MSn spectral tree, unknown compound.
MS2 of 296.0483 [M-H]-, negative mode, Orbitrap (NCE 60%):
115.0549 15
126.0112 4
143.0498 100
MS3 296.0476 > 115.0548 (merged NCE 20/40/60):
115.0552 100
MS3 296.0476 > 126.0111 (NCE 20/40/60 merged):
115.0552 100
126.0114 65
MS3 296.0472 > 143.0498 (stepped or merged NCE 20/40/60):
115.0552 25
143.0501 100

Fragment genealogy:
C17H11ClNO2- -(C8H4ClNO2)-> C9H7-
C17H11ClNO2- -(C11H6O2)-> C6H5ClN-
C17H11ClNO2- -(C7H4ClNO)-> C10H7O-
{"formula": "C17H12ClNO2", "class": "Naphthalenes / Naphthalenecarboxylic acids and derivatives", "smiles": "O=C(Nc1ccc(Cl)cc1)c1cc2ccccc2cc1O"}
